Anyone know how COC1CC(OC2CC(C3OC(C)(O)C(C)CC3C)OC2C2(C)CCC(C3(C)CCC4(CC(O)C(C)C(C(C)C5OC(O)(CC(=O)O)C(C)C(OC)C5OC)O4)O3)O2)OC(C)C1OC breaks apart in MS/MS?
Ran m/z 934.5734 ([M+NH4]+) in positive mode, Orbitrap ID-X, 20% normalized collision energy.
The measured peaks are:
m/z	Relative
59.0488	6
127.0746	9
159.1012	11
181.1220	17
199.1317	6
375.2528	14
393.2634	100
405.2636	7
421.2583	5
433.2949	12
551.3582	12
597.3789	11
629.4042	47
